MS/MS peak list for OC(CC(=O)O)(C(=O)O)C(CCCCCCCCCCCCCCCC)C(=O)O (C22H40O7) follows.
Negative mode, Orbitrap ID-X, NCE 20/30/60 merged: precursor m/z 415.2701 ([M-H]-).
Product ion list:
m/z 57.034:0.071 = C3H5O- / 87.008:1.000 = C3H3O3- / 124.017:0.054 = C6H4O3- / 130.998:0.034 = C4H3O5- / 265.254:0.027 = C18H33O- / 281.284:0.337 = C19H37O- / 291.270:0.021 = C20H35O- / 309.279:0.261 = C20H37O2- / 311.258:0.252 = C19H35O3- / 335.258:0.918 = C21H35O3- / 353.268:0.047 = C21H37O4- / 415.269:0.900 = C22H39O7-
